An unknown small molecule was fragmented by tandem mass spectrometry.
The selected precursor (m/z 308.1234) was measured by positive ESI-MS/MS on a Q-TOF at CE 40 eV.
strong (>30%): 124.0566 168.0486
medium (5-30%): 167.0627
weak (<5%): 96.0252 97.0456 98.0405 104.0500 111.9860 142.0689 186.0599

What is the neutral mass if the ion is [M+H]+? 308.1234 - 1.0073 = 307.1161 Da.
Elemental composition C15H18FN3OS (+2.2 ppm, RDBE 8), picked from 37 formulas within 10 ppm.
Assigned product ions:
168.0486 C8H10NOS+, loss of C7H9FN2
167.0627 C8H11N2S+, loss of C7H8FNO
124.0566 C7H7FN+, loss of C8H12N2OS
111.9860 C4H2NOS+, loss of C11H17FN2
Structural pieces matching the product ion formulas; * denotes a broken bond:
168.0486 *C(=O)c1csc(C(C)(C)C)n1
124.0566 *C(C)c1cncc(F)c1
111.9860 *C(=O)c1csc(*)n1
Everything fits CC(NC(=O)c1csc(C(C)(C)C)n1)c1cncc(F)c1, a C15H18FN3OS molecule.
